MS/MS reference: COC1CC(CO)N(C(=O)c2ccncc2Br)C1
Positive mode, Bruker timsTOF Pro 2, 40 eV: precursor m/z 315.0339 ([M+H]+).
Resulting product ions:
157.9601:100 156.9525:13 189.1025:13 80.0497:10 315.0348:9 130.0860:8 68.0499:7 79.0420:7 82.0652:6 157.0768:6 78.0343:5 100.0761:4 98.0600:4
